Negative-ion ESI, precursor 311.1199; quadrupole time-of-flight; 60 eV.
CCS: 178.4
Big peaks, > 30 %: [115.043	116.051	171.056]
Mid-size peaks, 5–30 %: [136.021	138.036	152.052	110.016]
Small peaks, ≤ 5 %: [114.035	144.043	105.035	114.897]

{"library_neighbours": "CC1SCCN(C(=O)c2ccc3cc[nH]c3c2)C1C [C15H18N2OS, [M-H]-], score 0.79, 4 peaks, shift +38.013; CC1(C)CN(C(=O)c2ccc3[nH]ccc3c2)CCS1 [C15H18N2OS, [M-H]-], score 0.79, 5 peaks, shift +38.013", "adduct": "[M-H]-", "candidate_formulas": "C18H17FN2O2 (-0.7 ppm), C21H16N2O (+2.9 ppm), C11H22F2N4S2 (+5.7 ppm); 41 CHNOPSFCl formulas within 10 ppm", "formula": "C18H17FN2O2", "rdbe": "11", "smiles": "COc1ccc(CN(C)C(=O)c2c[nH]c3ccccc23)cc1F"}
